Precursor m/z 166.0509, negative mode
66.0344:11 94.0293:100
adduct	[M-H]-
neutral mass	167.0582
candidate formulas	C8H9NO3 (-0.4 ppm), C6H11F2NS (+0.9 ppm)
formula	C8H9NO3
fragments	94.0293 C5H4NO-; 66.0344 C4H4N-
smiles	CC(Oc1cccnc1)C(=O)O
name	2-(pyridin-3-yloxy)propanoic acid
instrument	Orbitrap ID-X
collision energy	NCE 60
